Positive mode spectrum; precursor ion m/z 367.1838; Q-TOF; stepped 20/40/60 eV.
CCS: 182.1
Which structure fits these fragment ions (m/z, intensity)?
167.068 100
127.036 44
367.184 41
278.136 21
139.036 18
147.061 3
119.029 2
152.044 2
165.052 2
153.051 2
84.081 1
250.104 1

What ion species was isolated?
[M+H]+
State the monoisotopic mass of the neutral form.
366.1755
Peak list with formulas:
278.136 C16H18F2NO+, 167.068 C10H9F2+, 139.036 C8H5F2+, 127.036 C7H5F2+
Identify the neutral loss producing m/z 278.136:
C3H7NO2
Which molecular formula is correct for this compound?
C19H24F2N2O3
Annotation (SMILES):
CN(CC(=O)O)C1CCN(C(=O)C2(c3ccc(F)cc3F)CCC2)CC1
